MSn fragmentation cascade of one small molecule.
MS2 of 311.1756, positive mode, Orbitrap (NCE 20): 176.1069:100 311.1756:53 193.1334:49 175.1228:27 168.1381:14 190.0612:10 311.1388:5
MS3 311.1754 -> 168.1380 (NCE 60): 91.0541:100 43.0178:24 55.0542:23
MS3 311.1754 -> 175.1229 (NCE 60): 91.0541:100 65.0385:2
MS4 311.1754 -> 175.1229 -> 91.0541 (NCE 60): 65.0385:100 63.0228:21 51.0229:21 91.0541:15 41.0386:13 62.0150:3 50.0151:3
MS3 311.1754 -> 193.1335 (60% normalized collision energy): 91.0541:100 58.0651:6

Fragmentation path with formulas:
C19H23N2O2+ -(C8H8O2)-> C11H15N2+ -(C4H8N2)-> C7H7+
C19H23N2O2+ -(C8H6O)-> C11H17N2O+
Adduct	[M+H]+
Formula	C19H22N2O2
Class	Benzenoids > Benzene and substituted derivatives
Smiles	O=C(Cc1ccccc1)NCCCNC(=O)Cc1ccccc1
